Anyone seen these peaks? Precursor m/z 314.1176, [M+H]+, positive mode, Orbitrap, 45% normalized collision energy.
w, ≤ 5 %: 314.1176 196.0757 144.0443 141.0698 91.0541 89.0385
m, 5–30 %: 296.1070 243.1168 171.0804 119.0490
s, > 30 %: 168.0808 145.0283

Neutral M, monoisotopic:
313.1103
Precursor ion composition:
C21H16NO2+
Label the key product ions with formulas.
296.1070 C21H14NO+; 168.0808 C12H10N+; 145.0283 C9H5O2+
Formula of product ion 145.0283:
C9H5O2+
Which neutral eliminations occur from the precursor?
H2O (water) to 296.1070
Diagnostic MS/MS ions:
91.0541 = benzyl/tropylium
Formula:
C21H15NO2
Calculate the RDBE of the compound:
15
Detected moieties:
amide; benzene ring; furan
Connectivity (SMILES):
c1cc2c3c(cccc3c1NC(=O)c1cc3ccccc3o1)CC2
